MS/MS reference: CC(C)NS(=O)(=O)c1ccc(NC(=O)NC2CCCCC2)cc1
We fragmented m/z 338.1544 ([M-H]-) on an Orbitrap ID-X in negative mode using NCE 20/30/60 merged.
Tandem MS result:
- big peaks [>30%]: 213.071
- mid-size peaks [5-30%]: 92.050	105.996	107.037	121.020	136.007	155.004	338.156
- small peaks [<5%]: 63.962	64.970	91.042
